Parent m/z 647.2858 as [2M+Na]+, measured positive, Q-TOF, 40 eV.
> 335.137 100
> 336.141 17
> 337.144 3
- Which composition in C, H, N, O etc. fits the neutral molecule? C18H20N2O3
- What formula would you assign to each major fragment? 335.137 C18H20N2NaO3+
